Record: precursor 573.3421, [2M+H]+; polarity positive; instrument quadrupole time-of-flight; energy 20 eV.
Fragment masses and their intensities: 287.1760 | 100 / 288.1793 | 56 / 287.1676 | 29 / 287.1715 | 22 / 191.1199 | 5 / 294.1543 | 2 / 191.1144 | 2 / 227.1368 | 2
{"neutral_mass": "286.1681", "formula": "C17H22N2O2", "smiles": "CC1CN(C(=O)CCC2CC2)c2ccccc2N(C)C1=O"}
